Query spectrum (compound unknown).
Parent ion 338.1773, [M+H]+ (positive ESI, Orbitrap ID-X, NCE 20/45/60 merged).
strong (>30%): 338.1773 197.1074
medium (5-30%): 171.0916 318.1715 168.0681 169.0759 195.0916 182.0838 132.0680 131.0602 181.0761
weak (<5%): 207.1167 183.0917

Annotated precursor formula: C19H21FN5+
Identify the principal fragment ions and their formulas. 318.1715 C19H20N5+, 197.1074 C13H13N2+, 171.0916 C11H11N2+
What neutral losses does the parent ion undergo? FH (hydrogen fluoride) to 318.1715
Best-fit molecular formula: C19H20FN5
Functional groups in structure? aniline nitrogen, pyridine, piperidine, pyrimidine, aryl fluoride
In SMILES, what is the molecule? CCc1ncnc(N2CCC(c3ccc4cccnc4n3)CC2)c1F
